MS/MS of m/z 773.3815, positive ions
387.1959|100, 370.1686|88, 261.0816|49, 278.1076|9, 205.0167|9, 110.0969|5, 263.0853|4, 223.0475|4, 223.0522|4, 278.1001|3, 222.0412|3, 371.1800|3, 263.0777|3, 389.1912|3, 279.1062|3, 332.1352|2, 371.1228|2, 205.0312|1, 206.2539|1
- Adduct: [2M+H]+
- How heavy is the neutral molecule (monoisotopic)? 386.1873
- Formula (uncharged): C21H27ClN4O
- Which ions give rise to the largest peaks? 370.1686 C21H25ClN3O+; 205.0167 C10H6ClN2O+; 110.0969 C7H12N+
- Give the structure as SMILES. C1C(NC(=O)c2cn(C(C)(C)C)nc2-c2ccccc2Cl)CC2CCC1N2
- Which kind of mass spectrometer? Bruker timsTOF Pro 2
- Energy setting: 60 eV
- CCS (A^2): 292.1
